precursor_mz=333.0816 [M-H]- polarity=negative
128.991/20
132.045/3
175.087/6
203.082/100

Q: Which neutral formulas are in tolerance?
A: C17H16ClFN2O2 (+1.3 ppm), C13H18O10 (-3.4 ppm), C14H16F2O7 (+7.4 ppm); 86 CHNOPSFCl formulas within 10 ppm
Q: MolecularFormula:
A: C17H16ClFN2O2
Q: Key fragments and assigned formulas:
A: 203.082 C11H11N2O2-, 175.087 C10H11N2O-, 128.991 C6H3ClF-
Q: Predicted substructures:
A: amide, benzene ring, aryl fluoride, aryl chloride
Q: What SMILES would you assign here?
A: CCNC(=O)c1cccc(CNC(=O)c2cc(Cl)ccc2F)c1
Q: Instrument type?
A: Bruker timsTOF Pro 2
Q: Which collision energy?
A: stepped 20/40 eV
Q: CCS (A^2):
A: 179.0
